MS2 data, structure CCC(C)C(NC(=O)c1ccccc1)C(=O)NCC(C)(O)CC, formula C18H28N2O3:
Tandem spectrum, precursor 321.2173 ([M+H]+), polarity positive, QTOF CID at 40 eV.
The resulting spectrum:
Abundant (over 30%): 105.034 [C7H5O+] | Less abundant (5 to 30%): 77.039 [C6H5+]; 86.097 [C5H12N+]; 190.123 [C12H16NO+]
Collision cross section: 180.2
